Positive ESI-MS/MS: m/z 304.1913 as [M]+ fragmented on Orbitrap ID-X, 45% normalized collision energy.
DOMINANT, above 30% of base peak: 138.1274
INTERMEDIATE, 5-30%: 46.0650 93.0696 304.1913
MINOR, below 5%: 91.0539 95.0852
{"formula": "C18H26NO3+", "fragments": "138.1274 C9H16N+, 93.0696 C7H9+, 46.0650 C2H8N+", "diagnostic_ions": "91.0539 = benzyl/tropylium", "class": "Alkaloids and derivatives / Tropane alkaloids", "name": "Methylatropine", "smiles": "C[N+]1(C)C2CCC1CC(OC(=O)C(CO)c1ccccc1)C2"}
